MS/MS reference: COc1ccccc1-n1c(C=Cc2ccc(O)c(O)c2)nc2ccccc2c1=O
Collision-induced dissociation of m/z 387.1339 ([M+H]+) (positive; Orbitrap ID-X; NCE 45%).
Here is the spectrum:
	mz 120.044 intens 22
	mz 123.044 intens 96
	mz 208.076 intens 100
	mz 222.080 intens 28 C14H10N2O+
	mz 236.060 intens 26 C14H8N2O2+
	mz 236.071 intens 34 C15H10NO2+
	mz 246.055 intens 23 C16H8NO2+
	mz 249.067 intens 32 C15H9N2O2+
	mz 250.075 intens 38 C15H10N2O2+
	mz 252.066 intens 19
	mz 253.074 intens 20
	mz 262.075 intens 37 C16H10N2O2+
	mz 264.066 intens 42 C16H10NO3+
	mz 268.097 intens 68
	mz 277.098 intens 29 C17H13N2O2+
	mz 387.135 intens 50 C23H19N2O4+
